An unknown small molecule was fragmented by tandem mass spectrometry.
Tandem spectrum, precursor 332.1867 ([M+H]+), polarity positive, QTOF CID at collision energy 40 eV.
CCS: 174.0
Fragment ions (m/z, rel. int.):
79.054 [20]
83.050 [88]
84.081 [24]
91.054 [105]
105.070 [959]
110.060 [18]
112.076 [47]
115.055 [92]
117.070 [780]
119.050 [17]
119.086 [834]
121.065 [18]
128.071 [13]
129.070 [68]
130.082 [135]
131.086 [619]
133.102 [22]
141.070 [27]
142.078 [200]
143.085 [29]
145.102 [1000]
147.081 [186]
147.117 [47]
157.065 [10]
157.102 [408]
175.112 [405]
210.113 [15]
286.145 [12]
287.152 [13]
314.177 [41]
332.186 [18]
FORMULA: C19H25NO4
SMILES: Cc1ccc(C2(C(=O)N3CCC(C(=O)O)CC3)CCOCC2)cc1
NAME: 1-[4-(4-methylphenyl)oxane-4-carbonyl]piperidine-4-carboxylic acid
